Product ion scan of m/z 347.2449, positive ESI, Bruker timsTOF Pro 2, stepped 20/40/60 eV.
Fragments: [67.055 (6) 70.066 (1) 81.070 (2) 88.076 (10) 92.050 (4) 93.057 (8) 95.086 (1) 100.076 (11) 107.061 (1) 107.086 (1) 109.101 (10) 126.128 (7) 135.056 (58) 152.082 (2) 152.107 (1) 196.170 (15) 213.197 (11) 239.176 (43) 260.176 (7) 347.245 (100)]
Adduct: [M+H]+
Formula: C19H30N4O2
Smiles: O=C(NCc1ccncc1)NCC1(CN2CCOCC2)CCCCC1
